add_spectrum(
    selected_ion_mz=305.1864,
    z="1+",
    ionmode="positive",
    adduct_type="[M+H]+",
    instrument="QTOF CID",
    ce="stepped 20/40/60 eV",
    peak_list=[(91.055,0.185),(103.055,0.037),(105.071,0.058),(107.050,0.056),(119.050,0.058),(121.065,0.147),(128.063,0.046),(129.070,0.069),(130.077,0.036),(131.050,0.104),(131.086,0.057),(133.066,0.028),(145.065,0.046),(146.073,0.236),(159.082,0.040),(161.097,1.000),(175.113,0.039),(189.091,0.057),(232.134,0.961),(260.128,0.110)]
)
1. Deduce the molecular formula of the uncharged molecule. C17H24N2O3
2. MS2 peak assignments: 260.128 C15H18NO3+, 232.134 C14H18NO2+, 161.097 C11H13O+, 146.073 C10H10O+, 131.050 C9H7O+, 129.070 C10H9+, 121.065 C8H9O+, 91.055 C7H7+
3. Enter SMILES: CC(NC(=O)COc1cccc2c1CCCC2)C(=O)N(C)C
